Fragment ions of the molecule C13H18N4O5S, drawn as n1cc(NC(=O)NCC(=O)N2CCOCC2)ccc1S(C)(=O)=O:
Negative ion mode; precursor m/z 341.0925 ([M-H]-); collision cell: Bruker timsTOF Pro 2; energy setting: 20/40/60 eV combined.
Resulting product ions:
**s (over 30%)** 171.024 [C6H7N2O2S-]
**m (5 to 30%)** 341.093 [C13H17N4O5S-] / 156.000 [C5H4N2O2S-] / 108.033 [C5H4N2O-] / 92.038 [C5H4N2-]
